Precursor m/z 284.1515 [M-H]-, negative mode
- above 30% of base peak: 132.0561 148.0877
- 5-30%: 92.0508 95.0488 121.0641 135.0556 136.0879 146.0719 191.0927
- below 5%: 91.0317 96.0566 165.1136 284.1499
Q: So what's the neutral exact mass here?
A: 285.1590
Q: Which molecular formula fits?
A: C15H19N5O
Q: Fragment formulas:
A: 191.0927 C9H11N4O-; 148.0877 C8H10N3-; 146.0719 C8H8N3-; 136.0879 C7H10N3-; 135.0556 C7H7N2O-; 132.0561 C7H6N3-; 95.0488 C6H7O-; 92.0508 C6H6N-
Q: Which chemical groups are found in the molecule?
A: amide, pyridine, piperidine
Q: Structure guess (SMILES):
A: Cc1ccc(C(=O)N2CCCCC2c2n[nH]c(C)n2)cn1
Q: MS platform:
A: Bruker timsTOF Pro 2
Q: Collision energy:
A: 40 eV
Q: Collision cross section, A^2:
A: 172.7
